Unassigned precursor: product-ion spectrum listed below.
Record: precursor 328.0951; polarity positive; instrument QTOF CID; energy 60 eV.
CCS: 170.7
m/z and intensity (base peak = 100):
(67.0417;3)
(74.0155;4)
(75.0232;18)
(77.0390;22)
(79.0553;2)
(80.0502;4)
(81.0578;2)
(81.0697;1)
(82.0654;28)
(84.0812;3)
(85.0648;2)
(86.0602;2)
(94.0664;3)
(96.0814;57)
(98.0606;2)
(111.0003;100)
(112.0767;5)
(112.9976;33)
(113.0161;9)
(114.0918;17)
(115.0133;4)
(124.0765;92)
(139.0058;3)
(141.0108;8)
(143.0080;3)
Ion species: [M+H]+
What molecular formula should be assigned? C15H18ClNO5
Which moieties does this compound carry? carboxylic acid, amide, methoxy, benzene ring, pyrrolidine, aryl chloride
Identify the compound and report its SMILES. O=C(O)C1(COC)CCCN1C(=O)COc1cccc(Cl)c1
